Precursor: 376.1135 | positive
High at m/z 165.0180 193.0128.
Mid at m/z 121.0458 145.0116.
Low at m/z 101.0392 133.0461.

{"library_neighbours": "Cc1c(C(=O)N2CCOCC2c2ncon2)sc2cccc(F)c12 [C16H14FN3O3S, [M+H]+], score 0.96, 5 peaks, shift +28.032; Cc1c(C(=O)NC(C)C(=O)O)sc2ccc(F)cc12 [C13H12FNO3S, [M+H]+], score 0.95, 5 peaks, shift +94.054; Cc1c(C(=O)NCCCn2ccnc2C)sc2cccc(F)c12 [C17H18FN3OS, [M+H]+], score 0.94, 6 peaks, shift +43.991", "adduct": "[M+H]+", "formula": "C18H18FN3O3S", "smiles": "COC1CC(c2nnc(C)o2)N(C(=O)c2sc3ccc(F)cc3c2C)C1", "instrument": "Bruker timsTOF Pro 2", "collision_energy": "60 eV", "ccs": "187.3"}
